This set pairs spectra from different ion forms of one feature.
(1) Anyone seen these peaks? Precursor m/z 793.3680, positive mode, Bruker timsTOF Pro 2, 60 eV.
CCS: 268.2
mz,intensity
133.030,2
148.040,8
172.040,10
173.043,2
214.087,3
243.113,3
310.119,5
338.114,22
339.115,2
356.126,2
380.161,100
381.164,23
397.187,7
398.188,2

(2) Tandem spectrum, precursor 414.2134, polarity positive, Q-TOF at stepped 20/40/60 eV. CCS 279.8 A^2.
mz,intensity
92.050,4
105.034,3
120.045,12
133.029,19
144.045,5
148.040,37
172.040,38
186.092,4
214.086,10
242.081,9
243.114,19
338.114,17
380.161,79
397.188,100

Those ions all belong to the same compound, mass 396.1804 from 793.3680 as [2M+H]+, 396.1796 from 414.2134 as [M+NH4]+.
What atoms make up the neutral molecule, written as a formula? C21H24N4O4
Peak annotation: from the [M+NH4]+ precursor, 397.188 C21H25N4O4+; 380.161 C21H22N3O4+; 172.040 C10H6NO2+; 148.040 C8H6NO2+; 133.029 C8H5O2+
What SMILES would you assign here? N1(C(=O)c2cccc(C(N)=O)c2)CC2CN(C(=O)c3cc(C(C)C)no3)CC2C1
